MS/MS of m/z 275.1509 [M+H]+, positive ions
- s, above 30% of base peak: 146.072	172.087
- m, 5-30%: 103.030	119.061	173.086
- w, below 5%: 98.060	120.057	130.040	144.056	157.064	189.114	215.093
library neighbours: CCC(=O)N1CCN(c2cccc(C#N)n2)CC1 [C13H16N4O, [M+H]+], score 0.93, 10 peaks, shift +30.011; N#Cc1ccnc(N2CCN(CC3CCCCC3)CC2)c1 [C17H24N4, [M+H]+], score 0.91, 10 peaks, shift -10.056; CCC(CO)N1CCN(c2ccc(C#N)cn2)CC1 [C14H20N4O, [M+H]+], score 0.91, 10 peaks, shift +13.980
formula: C14H18N4O2
rdbe: 8
name: 2-[4-(3-methoxypropanoyl)piperazin-1-yl]pyridine-4-carbonitrile
smiles: COCCC(=O)N1CCN(c2cc(C#N)ccn2)CC1
instrument: Bruker timsTOF Pro 2
collision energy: 40 eV
ccs: 169.7
